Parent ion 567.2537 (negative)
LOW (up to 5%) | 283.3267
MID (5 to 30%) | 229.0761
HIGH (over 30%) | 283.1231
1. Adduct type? [2M-H]-
2. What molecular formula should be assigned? C12H20N4O2S
3. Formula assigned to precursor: C24H39N8O4S2-
4. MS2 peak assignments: 283.1231 C12H19N4O2S-, 229.0761 C8H13N4O2S-
5. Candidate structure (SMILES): C=CCCS(=O)(=O)NCc1nnc(C2CCC2)n1C
6. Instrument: Bruker timsTOF Pro 2
7. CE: 20 eV
